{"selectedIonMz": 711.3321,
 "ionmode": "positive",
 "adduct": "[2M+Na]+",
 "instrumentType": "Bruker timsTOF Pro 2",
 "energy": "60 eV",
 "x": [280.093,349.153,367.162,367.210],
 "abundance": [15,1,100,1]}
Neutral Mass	344.1712
Formula	C17H23F3N2O2
